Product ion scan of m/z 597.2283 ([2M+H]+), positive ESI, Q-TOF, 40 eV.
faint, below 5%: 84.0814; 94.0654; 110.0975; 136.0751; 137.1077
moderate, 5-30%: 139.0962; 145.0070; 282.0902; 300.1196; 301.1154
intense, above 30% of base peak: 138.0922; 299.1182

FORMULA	C12H18N4O3S
DIAGNOSTIC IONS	84.0814 = tetrahydropyridinium (piperidine type)
SMILES	Cn1cc(S(=O)(=O)NC2CCC(=O)NC23CCC3)cn1
